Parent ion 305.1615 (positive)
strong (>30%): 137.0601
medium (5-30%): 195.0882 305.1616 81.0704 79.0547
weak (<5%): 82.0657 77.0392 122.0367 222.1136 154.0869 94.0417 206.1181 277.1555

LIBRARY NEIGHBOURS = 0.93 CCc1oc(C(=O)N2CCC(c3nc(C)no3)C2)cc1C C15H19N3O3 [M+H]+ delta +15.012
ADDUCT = [M+H]+
FORMULA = C15H20N4O3
PRECURSOR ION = C15H21N4O3+
FRAGMENTS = 195.0882 C8H11N4O2+, 137.0601 C8H9O2+, 82.0657 C5H8N+, 81.0704 C6H9+, 79.0547 C6H7+
SMILES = CCc1oc(C(=O)N2CCC(O)(Cn3ccnn3)C2)cc1C
INSTRUMENT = Bruker timsTOF Pro 2
COLLISION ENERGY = 20/40/60 eV combined
CCS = 172.8
